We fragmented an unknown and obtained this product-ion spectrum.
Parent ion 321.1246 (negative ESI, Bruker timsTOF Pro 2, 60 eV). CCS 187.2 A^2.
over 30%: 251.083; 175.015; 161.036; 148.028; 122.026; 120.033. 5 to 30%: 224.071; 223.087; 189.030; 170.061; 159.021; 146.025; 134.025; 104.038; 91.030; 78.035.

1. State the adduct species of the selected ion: [M-H]-
2. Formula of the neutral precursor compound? C19H18N2O3
3. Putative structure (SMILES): O=C1COc2cc(NC(=O)c3ccc(C4CCC4)cc3)ccc2N1
